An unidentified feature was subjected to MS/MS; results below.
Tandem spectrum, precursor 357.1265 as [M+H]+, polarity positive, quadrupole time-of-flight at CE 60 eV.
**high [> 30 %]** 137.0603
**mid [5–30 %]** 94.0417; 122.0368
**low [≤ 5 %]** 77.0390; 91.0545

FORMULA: C16H18F2N2O5
SMILES: COc1cc(CNC(=O)CCN2C(=O)CCC2=O)ccc1OC(F)F
